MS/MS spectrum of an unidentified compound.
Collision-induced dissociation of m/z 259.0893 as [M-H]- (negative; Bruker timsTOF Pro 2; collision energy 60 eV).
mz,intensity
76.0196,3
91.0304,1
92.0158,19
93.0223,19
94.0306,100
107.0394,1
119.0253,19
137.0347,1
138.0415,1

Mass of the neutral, [M-H]- basis: 259.0893 + 1.0073 = 260.0966 Da
Accurate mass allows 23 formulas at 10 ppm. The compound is C14H13FN2O2 (+1.8 ppm, 9 rings plus double bonds).
Fragment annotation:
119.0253 C6H3N2O-, loss of C8H9FO
93.0223 C5H3NO-, loss of C9H9FNO
76.0196 C5H2N-, loss of C9H10FNO2
Portions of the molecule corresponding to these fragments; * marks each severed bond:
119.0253 *NC(=O)c1cccnc1*
93.0223 *c1cccnc1O
76.0196 *c1cccnc1*
Solution: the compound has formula C14H13FN2O2 and SMILES c1cc(CCNC(=O)c2cccnc2O)ccc1F.
